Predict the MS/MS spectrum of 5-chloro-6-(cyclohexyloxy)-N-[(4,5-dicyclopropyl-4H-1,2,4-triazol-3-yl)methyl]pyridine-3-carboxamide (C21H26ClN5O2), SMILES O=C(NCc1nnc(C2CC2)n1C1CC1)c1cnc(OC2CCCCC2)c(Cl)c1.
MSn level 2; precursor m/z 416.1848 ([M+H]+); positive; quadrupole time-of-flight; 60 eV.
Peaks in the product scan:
strong (>30%): 155.985 162.103
medium (5-30%): 68.050 72.985 93.045 110.072 122.072 127.990 134.072 137.082 150.103 179.130
